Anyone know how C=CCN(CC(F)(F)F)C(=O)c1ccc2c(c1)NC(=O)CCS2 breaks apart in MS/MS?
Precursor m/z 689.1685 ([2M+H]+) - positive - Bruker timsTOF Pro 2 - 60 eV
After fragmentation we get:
intense (> 30 %) | 206.027 [C10H8NO2S+] / 345.088 [C15H16F3N2O2S+]
moderate (5–30 %) | 152.016 [C7H6NOS+] / 291.077 [C12H14F3N2OS+]
faint (≤ 5 %) | 166.048 [C6H7F3NO+] / 289.060
CCS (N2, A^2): 244.8
